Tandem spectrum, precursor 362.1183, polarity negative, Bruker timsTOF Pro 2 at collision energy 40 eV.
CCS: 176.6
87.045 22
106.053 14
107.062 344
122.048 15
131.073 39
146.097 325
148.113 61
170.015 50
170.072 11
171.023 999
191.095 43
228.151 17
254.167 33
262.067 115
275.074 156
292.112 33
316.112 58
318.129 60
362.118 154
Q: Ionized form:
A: [M-H]-
Q: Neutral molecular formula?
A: C17H21N3O4S
Q: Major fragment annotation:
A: 262.067 C12H12N3O2S-; 171.023 C6H7N2O2S-; 148.113 C10H14N-; 146.097 C10H12N-; 107.062 C6H7N2-
Q: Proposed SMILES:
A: CCC(Cc1ccc(NS(=O)(=O)c2cnc3n2CCC3)cc1)C(=O)O
